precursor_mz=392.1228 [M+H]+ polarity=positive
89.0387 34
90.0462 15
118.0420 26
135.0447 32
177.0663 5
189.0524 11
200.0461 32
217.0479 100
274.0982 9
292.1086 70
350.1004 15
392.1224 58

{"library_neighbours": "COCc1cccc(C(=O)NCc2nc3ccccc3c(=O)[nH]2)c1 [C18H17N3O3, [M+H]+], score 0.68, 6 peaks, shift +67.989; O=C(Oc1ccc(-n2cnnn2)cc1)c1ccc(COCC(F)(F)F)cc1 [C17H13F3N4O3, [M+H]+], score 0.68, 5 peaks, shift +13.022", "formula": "C19H16F3N3O3", "fragments": "292.1086 C17H14N3O2+, 217.0479 C10H8F3O2+, 89.0387 C7H5+", "rdbe": "12", "groups": "amide, benzene ring, trifluoromethyl", "smiles": "Cc1cc(-c2nnco2)ccc1NC(=O)c1ccc(COCC(F)(F)F)cc1", "instrument": "Bruker timsTOF Pro 2", "collision_energy": "stepped 20/40/60 eV", "ccs": "201.5"}
